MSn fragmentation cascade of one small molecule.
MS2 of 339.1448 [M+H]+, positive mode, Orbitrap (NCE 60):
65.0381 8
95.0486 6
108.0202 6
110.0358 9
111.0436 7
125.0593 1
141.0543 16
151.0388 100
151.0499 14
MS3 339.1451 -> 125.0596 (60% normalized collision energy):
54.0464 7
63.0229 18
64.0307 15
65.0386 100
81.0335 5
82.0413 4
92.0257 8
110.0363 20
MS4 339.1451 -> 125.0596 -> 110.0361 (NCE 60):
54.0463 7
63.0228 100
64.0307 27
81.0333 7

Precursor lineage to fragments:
C18H19N4O3+ -(C11H10N4O)-> C7H9O2+ -(CH3)-> C6H6O2+
{"formula": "C18H18N4O3", "smiles": "c1cc(C(=O)Nc2cccc(-c3ncn[nH]3)c2)cc(OC)c1OCC"}
